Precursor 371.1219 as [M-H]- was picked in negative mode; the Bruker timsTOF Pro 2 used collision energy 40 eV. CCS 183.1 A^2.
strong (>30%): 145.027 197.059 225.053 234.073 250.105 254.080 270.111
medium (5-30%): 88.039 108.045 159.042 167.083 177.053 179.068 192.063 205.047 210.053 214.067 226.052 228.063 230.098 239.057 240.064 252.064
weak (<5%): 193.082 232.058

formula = C17H19F3N2O4
smiles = CN(CC(=O)O)C(=O)C1CCC(=O)N(C)C1c1ccc(C(F)(F)F)cc1
